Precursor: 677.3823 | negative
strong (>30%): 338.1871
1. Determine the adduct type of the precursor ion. [2M-H]-
2. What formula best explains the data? C20H25N3O2
3. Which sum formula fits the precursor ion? C40H49N6O4-
4. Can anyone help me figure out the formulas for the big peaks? 338.1871 C20H24N3O2-
5. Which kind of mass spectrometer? Bruker timsTOF Pro 2
6. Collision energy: 40 eV
7. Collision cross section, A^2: 280.1
